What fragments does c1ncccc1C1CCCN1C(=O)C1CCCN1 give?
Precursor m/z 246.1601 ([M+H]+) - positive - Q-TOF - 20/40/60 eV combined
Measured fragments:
major [>30%]:
70.065 / 149.108 / 246.160
moderate [5-30%]:
80.050 / 132.081 / 130.065 / 177.102 / 117.058 / 118.065
minor [<5%]:
106.067 / 68.049
CCS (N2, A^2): 158.8
